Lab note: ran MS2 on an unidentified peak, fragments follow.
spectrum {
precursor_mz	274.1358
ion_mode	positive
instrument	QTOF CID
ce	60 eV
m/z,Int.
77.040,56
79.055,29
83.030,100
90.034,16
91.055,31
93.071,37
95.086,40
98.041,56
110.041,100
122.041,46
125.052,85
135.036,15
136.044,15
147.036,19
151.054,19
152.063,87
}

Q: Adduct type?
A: [M+H]+
Q: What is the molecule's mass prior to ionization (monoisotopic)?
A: 273.1277
Q: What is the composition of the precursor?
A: C15H17FN3O+
Q: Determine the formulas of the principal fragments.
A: 152.063 C7H7FN3+; 136.044 C7H5FN2+; 135.036 C7H4FN2+; 95.086 C7H11+; 90.034 C6H4N+
Q: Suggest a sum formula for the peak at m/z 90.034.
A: C6H4N+
Q: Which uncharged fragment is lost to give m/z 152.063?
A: C8H10O
Q: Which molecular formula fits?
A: C15H16FN3O
Q: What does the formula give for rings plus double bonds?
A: 9
Q: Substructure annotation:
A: amide; benzene ring; pyrazole; aryl fluoride
Q: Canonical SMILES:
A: [nH]1nc(NC(=O)C(C2CC2)C2CC2)c2ccc(F)cc12
